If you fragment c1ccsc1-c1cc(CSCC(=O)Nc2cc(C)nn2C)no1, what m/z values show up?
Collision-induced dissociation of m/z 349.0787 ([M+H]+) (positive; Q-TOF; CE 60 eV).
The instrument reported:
97.011	67
109.011	44
110.991	68
112.087	100
121.011	84
129.049	42
136.022	88
138.067	75
CCS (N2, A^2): 178.7
